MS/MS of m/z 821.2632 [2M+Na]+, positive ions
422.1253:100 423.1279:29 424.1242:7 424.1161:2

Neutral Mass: 399.1365
Formula: C19H21N5O3S
Instrument: Bruker timsTOF Pro 2
Collision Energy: stepped 20/40/60 eV
Ccs: 277.6
